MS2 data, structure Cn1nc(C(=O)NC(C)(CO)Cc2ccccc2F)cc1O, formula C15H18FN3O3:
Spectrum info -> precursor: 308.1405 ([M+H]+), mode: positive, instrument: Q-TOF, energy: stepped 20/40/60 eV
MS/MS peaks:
SHORT (≤ 5 %): m/z 166.104 [C10H13FN+]; 308.141 [C15H19FN3O3+]
MEDIUM (5–30 %): m/z 109.046 [C7H6F+]; 142.062
TALL (> 30 %): m/z 125.035
Collision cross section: 168.6
